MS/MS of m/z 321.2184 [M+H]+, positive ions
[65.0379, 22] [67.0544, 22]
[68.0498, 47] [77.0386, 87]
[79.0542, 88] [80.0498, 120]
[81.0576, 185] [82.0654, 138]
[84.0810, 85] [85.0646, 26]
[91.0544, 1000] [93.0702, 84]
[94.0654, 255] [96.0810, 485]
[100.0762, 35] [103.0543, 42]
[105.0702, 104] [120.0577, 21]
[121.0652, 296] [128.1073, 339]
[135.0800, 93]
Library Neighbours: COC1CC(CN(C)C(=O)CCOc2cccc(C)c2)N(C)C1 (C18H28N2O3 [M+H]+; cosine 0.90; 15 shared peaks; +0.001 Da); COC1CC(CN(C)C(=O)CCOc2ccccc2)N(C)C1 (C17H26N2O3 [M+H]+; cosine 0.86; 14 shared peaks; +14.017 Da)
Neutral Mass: 320.2100
Candidate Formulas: C17H33ClO3 (-2.2 ppm), C18H28N2O3 (+3.5 ppm), C15H30ClFN4 (-9.9 ppm); 16 CHNOPSFCl formulas within 10 ppm
Formula: C18H28N2O3
Diagnostic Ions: 91.0544 = benzyl/tropylium, 77.0386 = phenyl
Groups: amide, methoxy, tertiary amine, benzene ring, pyrrolidine
Smiles: COc1ccccc1CCC(=O)N(C)CC1CC(OC)CN1C
Instrument: Bruker timsTOF Pro 2
Collision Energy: 60 eV
Ccs: 174.1
